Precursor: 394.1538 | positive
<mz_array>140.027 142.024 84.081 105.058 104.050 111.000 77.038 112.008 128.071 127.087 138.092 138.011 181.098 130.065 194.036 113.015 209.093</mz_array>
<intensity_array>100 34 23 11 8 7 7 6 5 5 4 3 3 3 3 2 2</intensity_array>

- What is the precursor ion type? [M+H]+
- Which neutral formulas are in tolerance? C22H23ClF3N (-1.5 ppm), C11H22F3N5O7 (-1.5 ppm), C19H24ClN3O4 (+2.5 ppm); 119 CHNOPSFCl formulas within 10 ppm
- Empirical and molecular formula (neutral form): C19H24ClN3O4
- Compound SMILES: CCOC(=O)NC1CCCN(C(=O)C2CC(=O)N(c3ccc(Cl)cc3)C2)C1
- Instrument: Bruker timsTOF Pro 2
- CE: 60 eV
- CCS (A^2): 195.2
